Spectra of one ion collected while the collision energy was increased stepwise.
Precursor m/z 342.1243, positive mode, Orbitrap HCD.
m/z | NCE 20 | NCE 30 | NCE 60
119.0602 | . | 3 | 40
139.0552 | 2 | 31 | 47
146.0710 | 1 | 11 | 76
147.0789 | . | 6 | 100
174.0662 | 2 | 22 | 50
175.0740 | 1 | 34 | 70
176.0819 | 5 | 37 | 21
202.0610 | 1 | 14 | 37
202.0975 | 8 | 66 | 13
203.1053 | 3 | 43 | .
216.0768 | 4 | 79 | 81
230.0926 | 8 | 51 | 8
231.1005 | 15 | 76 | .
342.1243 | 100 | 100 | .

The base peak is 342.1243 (C18H17FN3O3+) when the collision energy is low and 147.0789 (C8H9N3+) when it is high.
adduct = [M+H]+
fragments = 230.0926 C12H12N3O2+, 216.0768 C11H10N3O2+, 203.1053 C11H13N3O+, 202.0975 C11H12N3O+, 202.0610 C10H8N3O2+, 176.0819 C9H10N3O+, 175.0740 C9H9N3O+, 174.0662 C9H8N3O+
formula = C18H16FN3O3
smiles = Cc1nc2ccccn2c(=O)c1NC(=O)C(C)Oc1ccccc1F
